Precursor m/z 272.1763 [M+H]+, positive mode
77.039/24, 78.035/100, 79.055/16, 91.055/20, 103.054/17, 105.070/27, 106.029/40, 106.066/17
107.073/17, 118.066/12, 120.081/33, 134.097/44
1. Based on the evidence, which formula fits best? C16H21N3O
2. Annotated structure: CN(C)C(=O)c1ccc(CN(C)c2cccc(C)c2)[nH]1
3. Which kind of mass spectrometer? Bruker timsTOF Pro 2
4. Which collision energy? 60 eV
5. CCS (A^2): 228.8
